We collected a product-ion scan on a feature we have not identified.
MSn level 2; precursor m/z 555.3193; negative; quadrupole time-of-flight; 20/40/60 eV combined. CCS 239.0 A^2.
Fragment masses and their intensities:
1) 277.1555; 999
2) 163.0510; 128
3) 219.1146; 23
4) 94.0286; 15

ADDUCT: [2M-H]-
NEUTRAL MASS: 278.1630
PRECURSOR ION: C30H43N4O6-
FRAGMENTS: 277.1555 C15H21N2O3-; 163.0510 C8H7N2O2-
FORMULA: C15H22N2O3
RDBE: 6
GROUPS: amide; methoxy; pyridine
SMILES: C(C)C1(CC)C(NC(=O)c2cncc(O)c2)CC1OC
